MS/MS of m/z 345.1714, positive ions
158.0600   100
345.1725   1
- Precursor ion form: [M+H]+
- Possible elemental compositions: C21H20N4O (+1.2 ppm), C14H26F2O7 (-1.6 ppm), C14H30Cl2N2O3 (+2.3 ppm), C13H24F4N4S (-4.8 ppm); 30 CHNOPSFCl formulas within 5 ppm
- What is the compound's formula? C21H20N4O
- Notes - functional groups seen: amide; benzene ring; indole; pyrrolidine; imidazole
- Propose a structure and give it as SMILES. Cn1cc(C(=O)N2CCCC2c2nc3ccccc3[nH]2)c2ccccc21
- Instrument: Orbitrap ID-X
- CE: NCE 30%
